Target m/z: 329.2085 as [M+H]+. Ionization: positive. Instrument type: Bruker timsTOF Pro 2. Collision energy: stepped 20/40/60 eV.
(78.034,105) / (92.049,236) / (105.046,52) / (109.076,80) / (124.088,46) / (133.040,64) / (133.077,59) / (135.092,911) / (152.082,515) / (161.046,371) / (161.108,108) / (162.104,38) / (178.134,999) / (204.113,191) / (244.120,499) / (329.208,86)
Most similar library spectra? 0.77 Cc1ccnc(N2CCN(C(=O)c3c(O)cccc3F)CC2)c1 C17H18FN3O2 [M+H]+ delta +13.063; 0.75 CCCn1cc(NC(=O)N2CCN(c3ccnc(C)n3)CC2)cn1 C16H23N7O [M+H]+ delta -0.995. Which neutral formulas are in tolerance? C17H24N6O (+0.2 ppm), C19H27F3O (-0.5 ppm), C17H29FN2OS (+8.4 ppm); 25 CHNOPSFCl formulas within 10 ppm. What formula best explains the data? C17H24N6O. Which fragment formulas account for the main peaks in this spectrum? 178.134 C10H16N3+; 152.082 C7H10N3O+; 135.092 C8H11N2+. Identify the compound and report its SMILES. n1ccc(C)cc1N1CCN(C(=O)Nc2c(C)nn(C)c2C)CC1.
